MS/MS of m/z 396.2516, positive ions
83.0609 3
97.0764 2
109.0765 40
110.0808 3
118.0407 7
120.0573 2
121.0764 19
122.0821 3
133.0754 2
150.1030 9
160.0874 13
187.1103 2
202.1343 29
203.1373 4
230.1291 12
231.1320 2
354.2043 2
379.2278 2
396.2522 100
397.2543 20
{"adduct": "[M+H]+", "formula": "C21H29N7O", "smiles": "CC(C)c1cc(C(=O)N2CC(N)C(c3nccn3C)C2)c2cnn(C(C)C)c2n1", "instrument": "Bruker timsTOF Pro 2", "collision_energy": "stepped 20/40/60 eV", "ccs": "205.9"}
